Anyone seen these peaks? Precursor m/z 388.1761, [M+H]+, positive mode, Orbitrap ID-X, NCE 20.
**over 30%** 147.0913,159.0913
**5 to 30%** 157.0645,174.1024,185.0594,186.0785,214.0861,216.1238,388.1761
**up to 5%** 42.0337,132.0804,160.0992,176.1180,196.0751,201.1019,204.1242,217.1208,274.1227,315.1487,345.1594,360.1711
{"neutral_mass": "387.1695", "formula": "C22H21N5O2", "groups": "amide, benzene ring", "smiles": "c1(CNC(=O)COc2ccc3ccccc3c2)nnnn1-c1ccc(C)c(C)c1"}
